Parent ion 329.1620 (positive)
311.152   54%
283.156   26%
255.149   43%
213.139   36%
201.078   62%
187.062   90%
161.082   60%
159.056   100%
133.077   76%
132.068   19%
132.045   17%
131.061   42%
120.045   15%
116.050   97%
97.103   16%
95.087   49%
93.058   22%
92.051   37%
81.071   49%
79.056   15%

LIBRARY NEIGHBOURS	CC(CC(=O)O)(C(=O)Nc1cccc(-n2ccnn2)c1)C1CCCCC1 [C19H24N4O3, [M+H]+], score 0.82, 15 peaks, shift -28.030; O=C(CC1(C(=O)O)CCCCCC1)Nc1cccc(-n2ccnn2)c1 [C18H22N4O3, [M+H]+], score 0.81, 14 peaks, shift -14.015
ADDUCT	[M+H]+
NEUTRAL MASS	328.1535
FORMULA	C17H20N4O3
NEUTRAL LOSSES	H2O (water) to 311.152
NAME	1-({[3-(1H-1,2,3-triazol-1-yl)phenyl]carbamoyl}methyl)cyclohexane-1-carboxylic acid
SMILES	c1(NC(=O)CC2(C(=O)O)CCCCC2)cccc(-n2ccnn2)c1
INSTRUMENT	Bruker timsTOF Pro 2
COLLISION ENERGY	40 eV
CCS	188.5
